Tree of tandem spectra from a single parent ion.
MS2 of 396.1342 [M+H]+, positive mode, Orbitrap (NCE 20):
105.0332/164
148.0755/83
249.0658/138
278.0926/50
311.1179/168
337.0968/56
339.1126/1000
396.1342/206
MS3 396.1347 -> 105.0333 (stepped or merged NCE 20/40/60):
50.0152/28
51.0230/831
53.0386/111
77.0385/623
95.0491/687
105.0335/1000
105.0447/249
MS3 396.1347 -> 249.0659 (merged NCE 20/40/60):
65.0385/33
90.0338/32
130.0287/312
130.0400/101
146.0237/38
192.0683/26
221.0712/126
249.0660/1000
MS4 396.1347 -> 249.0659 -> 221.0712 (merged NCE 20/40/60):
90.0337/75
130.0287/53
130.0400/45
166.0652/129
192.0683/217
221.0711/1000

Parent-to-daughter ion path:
C24H18N3O3+ -(C17H13N3O2)-> C7H5O+
C24H18N3O3+ -(C9H9NO)-> C15H9N2O2+ -(CO)-> C14H9N2O+
- Which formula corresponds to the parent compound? C24H17N3O3
- SMILES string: CN1C(=O)c2ccccc2-n2c(nc3ccccc3c2=O)C12OC2c1ccccc1
